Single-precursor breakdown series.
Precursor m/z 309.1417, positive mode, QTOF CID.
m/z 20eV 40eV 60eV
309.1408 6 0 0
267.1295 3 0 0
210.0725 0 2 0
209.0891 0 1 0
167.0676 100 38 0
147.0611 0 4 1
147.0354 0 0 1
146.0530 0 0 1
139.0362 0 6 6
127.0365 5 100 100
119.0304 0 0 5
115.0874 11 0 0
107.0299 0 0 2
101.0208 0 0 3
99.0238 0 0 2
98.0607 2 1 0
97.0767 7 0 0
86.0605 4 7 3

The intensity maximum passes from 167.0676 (C10H9F2+) at low energy to 127.0365 (C7H5F2+) at high energy.
Give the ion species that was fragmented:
[M+H]+
Determine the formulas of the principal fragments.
167.0676 C10H9F2+; 127.0365 C7H5F2+; 115.0874 C5H11N2O+
What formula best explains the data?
C16H18F2N2O2
Structure, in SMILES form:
C1(C(=O)N2CCNC(=O)CC2)(c2c(F)cccc2F)CCC1
